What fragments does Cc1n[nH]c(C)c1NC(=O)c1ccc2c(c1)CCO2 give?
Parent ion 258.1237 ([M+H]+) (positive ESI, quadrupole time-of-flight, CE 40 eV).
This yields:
147.0445 100 <C9H7O2+>
91.0546 19 <C7H7+>
119.0494 17 <C8H7O+>
240.1144 2 <C14H14N3O+>
